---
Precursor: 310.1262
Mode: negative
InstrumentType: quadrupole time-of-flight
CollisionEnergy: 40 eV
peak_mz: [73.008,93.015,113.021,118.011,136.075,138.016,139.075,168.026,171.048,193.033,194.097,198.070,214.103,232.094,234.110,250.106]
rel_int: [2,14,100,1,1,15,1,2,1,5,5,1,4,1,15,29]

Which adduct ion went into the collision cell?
[M-H]-
What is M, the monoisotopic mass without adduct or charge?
311.1333
Elemental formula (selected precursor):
C16H18F2NO3-
Assignment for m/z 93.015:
C6H2F-
Anyone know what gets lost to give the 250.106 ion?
C2H4O2
Empirical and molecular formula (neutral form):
C16H19F2NO3
Putative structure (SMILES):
COC(=O)C1(NC(=O)c2ccc(F)c(F)c2)CCC(C)CC1
